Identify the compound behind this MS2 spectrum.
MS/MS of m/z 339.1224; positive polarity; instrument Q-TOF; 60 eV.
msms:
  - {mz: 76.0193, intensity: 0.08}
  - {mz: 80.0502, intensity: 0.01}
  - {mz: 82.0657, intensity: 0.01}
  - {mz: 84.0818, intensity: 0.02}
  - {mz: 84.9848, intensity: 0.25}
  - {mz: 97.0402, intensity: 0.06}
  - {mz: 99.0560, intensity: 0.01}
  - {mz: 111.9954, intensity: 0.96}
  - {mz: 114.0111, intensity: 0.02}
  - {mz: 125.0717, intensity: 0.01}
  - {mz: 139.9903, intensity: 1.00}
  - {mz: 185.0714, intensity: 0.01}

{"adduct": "[M+H]+", "formula": "C15H19ClN4O3", "rdbe": "8", "smiles": "COCCN1C(=O)NC2CN(C(=O)c3ccncc3Cl)CCC21"}
